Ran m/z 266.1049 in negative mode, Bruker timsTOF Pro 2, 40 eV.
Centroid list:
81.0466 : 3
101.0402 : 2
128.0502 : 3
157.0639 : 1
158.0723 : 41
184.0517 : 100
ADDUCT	[M-H]-
PRECURSOR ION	C14H12N5O-
FORMULA	C14H13N5O
RDBE	11
GROUPS	amide; benzene ring; pyrazole
SMILES	C(=O)(Nc1cc(-c2ccccc2)n[nH]1)c1cnn(C)c1
